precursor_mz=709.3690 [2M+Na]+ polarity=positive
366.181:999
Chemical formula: C19H25N3O3
Instrument: Bruker timsTOF Pro 2
Which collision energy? 20/40/60 eV combined
Collision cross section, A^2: 266.5
